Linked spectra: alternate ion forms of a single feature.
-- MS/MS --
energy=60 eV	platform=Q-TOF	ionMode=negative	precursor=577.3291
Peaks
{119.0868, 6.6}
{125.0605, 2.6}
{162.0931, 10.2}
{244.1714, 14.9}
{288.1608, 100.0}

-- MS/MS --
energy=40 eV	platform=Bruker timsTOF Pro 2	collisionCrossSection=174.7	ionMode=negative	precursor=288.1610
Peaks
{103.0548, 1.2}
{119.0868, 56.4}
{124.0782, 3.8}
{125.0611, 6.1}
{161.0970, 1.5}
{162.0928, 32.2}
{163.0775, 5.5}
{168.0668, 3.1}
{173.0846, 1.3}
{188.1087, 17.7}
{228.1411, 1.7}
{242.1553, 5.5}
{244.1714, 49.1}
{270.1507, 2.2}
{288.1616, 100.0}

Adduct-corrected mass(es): 289.1682 from 577.3291 as [2M-H]-, 289.1683 from 288.1610 as [M-H]-.
Question: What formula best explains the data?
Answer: C17H23NO3
Question: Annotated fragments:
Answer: from the [2M-H]- precursor, 288.1608 C17H22NO3-; 244.1714 C16H22NO-; 162.0931 C10H12NO-; 119.0868 C9H11-
Question: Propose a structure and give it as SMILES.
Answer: CC(C)c1cccc(C(=O)NC2CCC(C(=O)O)CC2)c1
